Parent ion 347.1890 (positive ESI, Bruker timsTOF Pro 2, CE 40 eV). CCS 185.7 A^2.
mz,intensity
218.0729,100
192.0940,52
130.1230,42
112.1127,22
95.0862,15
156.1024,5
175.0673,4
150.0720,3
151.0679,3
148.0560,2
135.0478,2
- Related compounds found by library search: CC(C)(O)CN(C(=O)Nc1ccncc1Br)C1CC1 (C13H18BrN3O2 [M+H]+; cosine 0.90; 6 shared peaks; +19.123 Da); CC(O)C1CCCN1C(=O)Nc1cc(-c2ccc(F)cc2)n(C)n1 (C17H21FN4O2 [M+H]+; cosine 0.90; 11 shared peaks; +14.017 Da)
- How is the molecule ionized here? [M+H]+
- Formula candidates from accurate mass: C11H23FN10S (+1.5 ppm), C18H23FN4O2 (+3.5 ppm), C19H32Cl2O (-3.7 ppm), C14H29ClF2N2O3 (-5.1 ppm), C15H27ClF4N2 (+5.3 ppm); 42 CHNOPSFCl formulas within 10 ppm
- Assigned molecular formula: C18H23FN4O2
- How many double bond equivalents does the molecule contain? 9
- Deduced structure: c1c(NC(=O)N2CC(C)(C)CC2CO)nn(C)c1-c1ccc(F)cc1
- Name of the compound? (2S)-N-[5-(4-fluorophenyl)-1-methyl-1H-pyrazol-3-yl]-2-(hydroxymethyl)-4,4-dimethylpyrrolidine-1-carboxamide
